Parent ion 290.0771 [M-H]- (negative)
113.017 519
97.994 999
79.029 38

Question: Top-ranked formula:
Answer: C14H14FN3OS
Question: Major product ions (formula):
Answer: 113.017 C4H5N2S-; 97.994 C3H2N2S-; 79.029 C4H3N2-
Question: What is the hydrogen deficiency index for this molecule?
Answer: 9
Question: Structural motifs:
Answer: urea, benzene ring, thiazole, aryl fluoride
Question: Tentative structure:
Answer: Cc1cnc(NC(=O)NC2CCc3cc(F)ccc32)s1
Question: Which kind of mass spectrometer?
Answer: Bruker timsTOF Pro 2
Question: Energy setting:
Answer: 60 eV
Question: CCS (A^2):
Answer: 192.0
